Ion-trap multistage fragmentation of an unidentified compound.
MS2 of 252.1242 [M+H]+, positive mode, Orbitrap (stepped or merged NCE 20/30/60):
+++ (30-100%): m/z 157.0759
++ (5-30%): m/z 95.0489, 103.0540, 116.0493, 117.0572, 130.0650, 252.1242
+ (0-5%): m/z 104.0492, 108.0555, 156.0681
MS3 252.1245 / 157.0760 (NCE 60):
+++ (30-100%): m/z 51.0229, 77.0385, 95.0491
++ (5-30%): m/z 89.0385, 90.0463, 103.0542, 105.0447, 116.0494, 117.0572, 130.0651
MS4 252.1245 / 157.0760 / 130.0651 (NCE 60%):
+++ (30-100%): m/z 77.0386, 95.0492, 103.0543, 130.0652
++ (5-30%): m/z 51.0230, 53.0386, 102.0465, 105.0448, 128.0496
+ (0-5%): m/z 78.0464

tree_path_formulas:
C14H14N5+, minus C4H5N3 gives C10H9N2+, minus CHN gives C9H8N+
formula	C14H13N5
smiles	n1ccnc(NCc2ccn(-c3ccccc3)n2)c1
name	N-[(1-phenyl-1H-pyrazol-3-yl)methyl]pyrazin-2-amine
